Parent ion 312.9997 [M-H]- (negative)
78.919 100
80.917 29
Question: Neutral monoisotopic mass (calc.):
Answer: 314.0066
Question: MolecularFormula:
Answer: C12H12BrFN2O2
Question: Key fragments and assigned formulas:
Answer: 78.919 Br-
Question: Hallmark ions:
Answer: 78.919 = bromide
Question: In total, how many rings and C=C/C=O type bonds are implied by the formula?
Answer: 7
Question: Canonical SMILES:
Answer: CN1CC(C(=O)Nc2ccc(F)c(Br)c2)CC1=O
Question: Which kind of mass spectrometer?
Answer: Bruker timsTOF Pro 2
Question: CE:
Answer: 60 eV
Question: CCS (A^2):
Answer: 162.9
